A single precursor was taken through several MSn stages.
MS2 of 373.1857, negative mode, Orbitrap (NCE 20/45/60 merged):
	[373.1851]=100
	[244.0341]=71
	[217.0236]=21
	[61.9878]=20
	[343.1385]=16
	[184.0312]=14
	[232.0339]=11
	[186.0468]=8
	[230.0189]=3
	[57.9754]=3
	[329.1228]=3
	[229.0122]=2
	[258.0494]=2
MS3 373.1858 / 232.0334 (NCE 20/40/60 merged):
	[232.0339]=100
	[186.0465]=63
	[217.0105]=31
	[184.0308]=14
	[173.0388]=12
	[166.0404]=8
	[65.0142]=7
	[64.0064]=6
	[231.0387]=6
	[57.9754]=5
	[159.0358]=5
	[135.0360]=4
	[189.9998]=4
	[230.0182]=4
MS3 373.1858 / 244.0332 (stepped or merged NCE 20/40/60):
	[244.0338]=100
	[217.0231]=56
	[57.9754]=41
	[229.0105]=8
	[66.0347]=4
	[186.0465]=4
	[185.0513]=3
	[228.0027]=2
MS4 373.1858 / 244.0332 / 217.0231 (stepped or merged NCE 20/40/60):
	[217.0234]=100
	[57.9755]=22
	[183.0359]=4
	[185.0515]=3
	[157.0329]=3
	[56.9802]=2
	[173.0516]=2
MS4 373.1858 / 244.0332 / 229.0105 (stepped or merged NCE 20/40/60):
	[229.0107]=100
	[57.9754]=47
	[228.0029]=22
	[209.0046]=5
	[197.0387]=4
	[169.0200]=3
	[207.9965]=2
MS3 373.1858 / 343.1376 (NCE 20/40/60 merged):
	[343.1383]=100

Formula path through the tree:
C20H26FN4S-, minus C9H19N gives C11H7FN3S-
C20H26FN4S-, minus C2H6 gives C18H20FN4S-
1. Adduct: [M-H]-
2. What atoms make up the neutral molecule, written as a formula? C20H27FN4S
3. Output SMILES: c1(C#N)c(SC)nc2ccc(F)cc2c1NC(C)CCCN(CC)CC
4. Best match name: 4-))4-(Diethylamino)-1-methylbutyl(amino-6-fluoro-2-(methylsulfanyl)-3-quinolinecarbonitrile
